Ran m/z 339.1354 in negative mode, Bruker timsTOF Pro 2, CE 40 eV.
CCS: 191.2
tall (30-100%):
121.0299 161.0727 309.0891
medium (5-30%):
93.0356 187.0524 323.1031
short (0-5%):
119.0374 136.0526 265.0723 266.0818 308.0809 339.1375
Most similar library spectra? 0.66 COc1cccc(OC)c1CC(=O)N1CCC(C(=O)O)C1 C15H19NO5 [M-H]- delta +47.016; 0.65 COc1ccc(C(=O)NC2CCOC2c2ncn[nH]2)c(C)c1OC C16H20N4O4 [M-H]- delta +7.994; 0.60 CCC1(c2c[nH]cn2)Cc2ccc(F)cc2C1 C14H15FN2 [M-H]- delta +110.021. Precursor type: [M-H]-. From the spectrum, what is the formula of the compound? C19H20N2O4. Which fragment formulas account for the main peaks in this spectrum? 309.0891 C17H13N2O4-, 187.0524 C10H7N2O2-, 161.0727 C9H9N2O-. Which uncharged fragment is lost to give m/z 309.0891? C2H6. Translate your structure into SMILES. COc1ccc(C(=O)Nc2ccc3c(c2)CCNC3=O)c(C)c1OC.
